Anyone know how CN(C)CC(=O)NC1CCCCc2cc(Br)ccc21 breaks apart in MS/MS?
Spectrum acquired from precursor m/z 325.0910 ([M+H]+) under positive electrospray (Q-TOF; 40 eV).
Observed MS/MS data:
129.0703 737
143.0859 69
144.0940 999
223.0132 133
